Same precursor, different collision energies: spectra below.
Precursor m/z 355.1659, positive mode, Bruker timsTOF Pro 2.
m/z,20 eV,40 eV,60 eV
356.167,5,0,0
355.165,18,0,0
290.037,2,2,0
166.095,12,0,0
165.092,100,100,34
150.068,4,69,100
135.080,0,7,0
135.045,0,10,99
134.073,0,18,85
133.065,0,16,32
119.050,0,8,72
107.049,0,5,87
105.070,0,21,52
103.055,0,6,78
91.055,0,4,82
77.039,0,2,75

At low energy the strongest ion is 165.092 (C10H13O2+), but at high energy 150.068 (C9H10O2+) outgrows it.
Question: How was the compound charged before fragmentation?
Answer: [M+H]+
Question: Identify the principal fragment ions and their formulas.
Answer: 165.092 C10H13O2+, 150.068 C9H10O2+, 135.045 C8H7O2+, 134.073 C9H10O+, 133.065 C9H9O+, 119.050 C8H7O+, 107.049 C7H7O+, 105.070 C8H9+
Question: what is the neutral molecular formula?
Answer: C20H22N2O4
Question: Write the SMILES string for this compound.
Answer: COc1ccc(CCN(C)C(=O)COc2ccc(C#N)cc2)cc1OC
Question: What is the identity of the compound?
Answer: 2-(4-cyanophenoxy)-N-[2-(3,4-dimethoxyphenyl)ethyl]-N-methylacetamide
